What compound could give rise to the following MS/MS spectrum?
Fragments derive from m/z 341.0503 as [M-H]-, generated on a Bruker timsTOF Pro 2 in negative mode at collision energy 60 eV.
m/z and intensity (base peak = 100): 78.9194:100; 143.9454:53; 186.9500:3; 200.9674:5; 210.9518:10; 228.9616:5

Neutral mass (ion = [M-H]-): 341.0503 + 1.0073 = 342.0576 Da.
Elemental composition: C14H19BrN2O3, -1.0 ppm, RDBE 6.
Explained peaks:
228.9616 C7H6BrN2O2-, loss of C7H12O
210.9518 C7H4BrN2O-, loss of C7H14O2
200.9674 C6H6BrN2O-, loss of C8H12O2
186.9500 C5H4BrN2O-, loss of C9H14O2
143.9454 C4H3BrN-, loss of C10H15NO3
78.9194 Br-, loss of C14H18N2O3; bromide
Bond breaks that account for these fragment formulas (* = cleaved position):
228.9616 *C(O)CN(*)C(=O)c1cc(Br)c[nH]1
200.9674 *CN(*)C(=O)c1cc(Br)c[nH]1
186.9500 *N(*)C(=O)c1cc(Br)c[nH]1
143.9454 *c1cc(Br)c[nH]1
Taken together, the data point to 1-(4-bromo-1H-pyrrole-2-carbonyl)-5-(oxan-3-yl)pyrrolidin-3-ol (C14H19BrN2O3; O=C(c1cc(Br)c[nH]1)N1CC(O)CC1C1CCCOC1).
